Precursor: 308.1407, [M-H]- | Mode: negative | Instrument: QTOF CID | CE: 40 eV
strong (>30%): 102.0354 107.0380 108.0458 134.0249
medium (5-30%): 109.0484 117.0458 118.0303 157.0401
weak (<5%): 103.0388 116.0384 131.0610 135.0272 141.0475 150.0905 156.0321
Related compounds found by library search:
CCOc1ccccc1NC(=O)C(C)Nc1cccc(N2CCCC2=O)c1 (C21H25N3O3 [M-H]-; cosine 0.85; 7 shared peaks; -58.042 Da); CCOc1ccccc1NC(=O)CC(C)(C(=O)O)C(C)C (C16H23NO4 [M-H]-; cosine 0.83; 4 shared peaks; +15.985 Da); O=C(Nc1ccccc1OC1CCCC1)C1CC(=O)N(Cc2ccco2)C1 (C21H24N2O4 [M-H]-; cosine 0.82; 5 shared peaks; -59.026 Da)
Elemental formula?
C18H19N3O2
What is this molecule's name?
2-[(4-cyanophenyl)amino]-N-(2-propoxyphenyl)acetamide
What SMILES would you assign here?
CCCOc1ccccc1NC(=O)CNc1ccc(C#N)cc1
